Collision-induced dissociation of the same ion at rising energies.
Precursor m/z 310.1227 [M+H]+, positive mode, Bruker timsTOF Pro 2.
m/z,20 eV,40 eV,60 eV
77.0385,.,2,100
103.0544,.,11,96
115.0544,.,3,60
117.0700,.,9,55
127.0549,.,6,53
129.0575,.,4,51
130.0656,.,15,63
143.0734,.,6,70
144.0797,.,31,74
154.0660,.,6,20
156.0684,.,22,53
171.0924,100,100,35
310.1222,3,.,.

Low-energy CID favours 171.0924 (C11H11N2+), whereas high-energy CID favours 77.0385 (C6H5+).
- Composition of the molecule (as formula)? C14H19N3O3S
- Deduced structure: COCCS(=O)(=O)NC(C)c1cccc(-n2cccn2)c1
- What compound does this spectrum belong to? 2-methoxy-N-{1-[3-(1H-pyrazol-1-yl)phenyl]ethyl}ethane-1-sulfonamide
